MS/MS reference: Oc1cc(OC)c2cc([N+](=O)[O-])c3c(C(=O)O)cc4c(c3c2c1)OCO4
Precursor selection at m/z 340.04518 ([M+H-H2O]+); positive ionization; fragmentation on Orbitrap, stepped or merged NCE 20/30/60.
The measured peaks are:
340.04492 (100), 296.05565 (62), 281.03229 (46), 253.03665 (44), 167.03616 (9)
